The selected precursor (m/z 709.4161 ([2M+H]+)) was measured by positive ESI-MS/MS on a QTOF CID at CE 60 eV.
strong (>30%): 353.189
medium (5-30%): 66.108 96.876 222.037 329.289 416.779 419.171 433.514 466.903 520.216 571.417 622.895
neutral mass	354.2056
formula	C20H26N4O2
